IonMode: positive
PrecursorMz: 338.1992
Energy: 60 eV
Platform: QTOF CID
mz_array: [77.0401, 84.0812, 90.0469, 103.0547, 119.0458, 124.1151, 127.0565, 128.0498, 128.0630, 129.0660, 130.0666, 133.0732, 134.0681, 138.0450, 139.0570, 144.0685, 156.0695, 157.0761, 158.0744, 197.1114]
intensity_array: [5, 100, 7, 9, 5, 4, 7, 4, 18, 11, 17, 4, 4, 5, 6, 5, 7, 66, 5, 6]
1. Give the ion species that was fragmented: [M+H]+
2. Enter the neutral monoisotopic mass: 337.1903
3. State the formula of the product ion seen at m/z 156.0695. C10H8N2+
4. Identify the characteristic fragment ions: 77.0401 = phenyl
5. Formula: C19H23N5O
6. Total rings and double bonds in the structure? 11
7. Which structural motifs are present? aniline nitrogen, benzene ring, pyrazole
8. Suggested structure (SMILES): CC(C)(C)c1nn(-c2ccccc2)cc1CNc1nnc(C2CC2)o1
